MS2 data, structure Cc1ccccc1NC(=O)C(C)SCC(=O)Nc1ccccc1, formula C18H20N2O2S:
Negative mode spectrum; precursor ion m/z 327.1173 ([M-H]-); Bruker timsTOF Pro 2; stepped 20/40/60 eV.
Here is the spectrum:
mass/charge	I(rel)	Annotation
71.9681	0.02	C2OS-
72.9759	0.03	C2HOS-
92.0512	0.29	C6H6N-
106.0665	0.11	C7H8N-
158.0614	0.30
164.0179	0.06	C8H6NOS-
165.0256	0.10	C8H7NOS-
166.0333	0.16	C8H8NOS-
186.0563	0.18
192.0490	1.00	C10H10NOS-
200.0716	0.09
327.1173	0.04	C18H19N2O2S-
Ion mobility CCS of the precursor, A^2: 177.8
